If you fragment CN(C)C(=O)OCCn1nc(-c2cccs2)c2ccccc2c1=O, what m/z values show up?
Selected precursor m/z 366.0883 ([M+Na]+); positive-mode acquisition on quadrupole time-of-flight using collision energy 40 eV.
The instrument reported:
255.0580;100%
222.0784;23%
130.0291;11%
238.0335;9%
221.0736;7%
257.0567;5%
240.0355;4%
239.0323;3%
240.0286;2%
CCS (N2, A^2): 191.2
